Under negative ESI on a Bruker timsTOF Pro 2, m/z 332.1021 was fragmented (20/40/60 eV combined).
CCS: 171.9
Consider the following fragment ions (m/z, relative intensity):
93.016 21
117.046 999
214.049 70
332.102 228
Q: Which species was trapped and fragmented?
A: [M-H]-
Q: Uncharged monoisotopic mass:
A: 333.1089
Q: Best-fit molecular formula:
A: C17H14F3N3O
Q: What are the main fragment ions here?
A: 214.049 C10H7F3NO-; 117.046 C7H5N2-
Q: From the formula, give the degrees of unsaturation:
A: 11
Q: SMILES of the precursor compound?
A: O=C(NC(Cn1cnc2ccccc21)c1ccc(F)cc1)C(F)F
